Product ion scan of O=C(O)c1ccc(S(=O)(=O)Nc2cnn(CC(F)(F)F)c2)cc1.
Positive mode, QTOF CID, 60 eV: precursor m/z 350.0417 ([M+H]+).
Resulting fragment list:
Mass height Annotation
76.0313 27
92.0261 79
96.0556 12 C4H6N3+
104.0262 100
110.0216 28
120.0222 22 C2H6N3OS+
138.0410 20
150.0191 23
